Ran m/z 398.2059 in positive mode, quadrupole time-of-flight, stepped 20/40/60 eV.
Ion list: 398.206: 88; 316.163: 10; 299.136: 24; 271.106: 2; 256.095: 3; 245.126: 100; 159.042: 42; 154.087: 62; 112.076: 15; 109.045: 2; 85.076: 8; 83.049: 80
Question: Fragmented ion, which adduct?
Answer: [M+H]+
Question: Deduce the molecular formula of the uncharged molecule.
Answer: C20H26F3N3O2
Question: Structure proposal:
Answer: N1(C(=O)CCNC(=O)C2CC2C)CCN(Cc2ccc(C(F)(F)F)cc2)CC1
